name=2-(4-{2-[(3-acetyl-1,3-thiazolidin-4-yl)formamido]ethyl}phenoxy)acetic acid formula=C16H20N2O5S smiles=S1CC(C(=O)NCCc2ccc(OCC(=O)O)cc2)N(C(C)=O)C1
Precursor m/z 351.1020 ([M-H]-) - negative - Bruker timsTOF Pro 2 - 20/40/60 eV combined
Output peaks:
+++ [> 30 %]: 178.087 / 205.098 / 222.059 / 293.097 / 351.102
++ [5–30 %]: 247.108 / 251.086 / 305.114
